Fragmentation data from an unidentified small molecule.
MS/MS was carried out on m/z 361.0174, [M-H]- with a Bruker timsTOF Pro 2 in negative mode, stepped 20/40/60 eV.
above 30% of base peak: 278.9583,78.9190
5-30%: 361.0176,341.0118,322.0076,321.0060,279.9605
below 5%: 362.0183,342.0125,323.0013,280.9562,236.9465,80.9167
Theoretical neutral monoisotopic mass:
362.0242
Propose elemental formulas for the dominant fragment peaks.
341.0118 C14H12BrF2N2O-; 321.0060 C14H11BrFN2O-; 278.9583 C11H5BrFN2O-; 78.9190 Br-
Which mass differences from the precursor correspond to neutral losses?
FH (hydrogen fluoride) to 341.0118
What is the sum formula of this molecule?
C14H14BrF3N2O
Double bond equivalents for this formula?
7
Name:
6-bromo-N-(2,2-difluoroethyl)-4-fluoro-N-propyl-1H-indole-2-carboxamide
Compound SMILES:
CCCN(CC(F)F)C(=O)c1cc2c(F)cc(Br)cc2[nH]1
